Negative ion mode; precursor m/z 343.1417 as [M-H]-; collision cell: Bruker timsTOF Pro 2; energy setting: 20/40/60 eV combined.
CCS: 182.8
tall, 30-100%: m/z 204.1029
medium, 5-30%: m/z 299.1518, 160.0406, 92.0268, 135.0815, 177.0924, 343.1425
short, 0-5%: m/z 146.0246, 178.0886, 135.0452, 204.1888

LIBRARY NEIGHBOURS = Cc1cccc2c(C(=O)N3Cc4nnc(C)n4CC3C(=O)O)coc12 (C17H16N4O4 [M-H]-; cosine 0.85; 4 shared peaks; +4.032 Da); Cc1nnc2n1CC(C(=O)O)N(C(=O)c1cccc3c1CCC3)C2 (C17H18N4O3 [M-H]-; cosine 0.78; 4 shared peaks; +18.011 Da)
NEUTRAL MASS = 344.1485
CANDIDATE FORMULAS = C11H26Cl2N6O2 (-1.3 ppm), C17H20N4O4 (+1.5 ppm), C16H23F2N2O2P (+7.1 ppm); 63 CHNOPSFCl formulas within 10 ppm
FORMULA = C17H20N4O4
FRAGMENTS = 299.1518 C16H19N4O2-, 204.1029 C12H14NO2-, 177.0924 C11H13O2-, 160.0406 C9H6NO2-, 135.0815 C9H11O-, 92.0268 C4H2N3-
SMILES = CCCOc1cccc(C(=O)N2Cc3nnc(C)n3CC2C(=O)O)c1
